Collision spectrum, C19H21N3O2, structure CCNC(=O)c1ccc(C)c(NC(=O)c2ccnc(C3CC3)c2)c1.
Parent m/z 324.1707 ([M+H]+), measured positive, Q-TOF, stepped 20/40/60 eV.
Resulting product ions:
mass = 324.172; 279.114; 251.119; 235.087; 223.123; 208.101; 146.061; 132.045; 119.073; 118.066; 117.058; 91.055
Abund = 49; 100; 11; 6; 4; 3; 17; 4; 16; 20; 7; 13
ann = C19H22N3O2+; C17H15N2O2+; C16H15N2O+; C15H11N2O+; C15H15N2+; C14H12N2+; C9H8NO+; C8H6NO+; C8H9N+; C8H8N+; C8H7N+; C7H7+
Collision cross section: 178.4
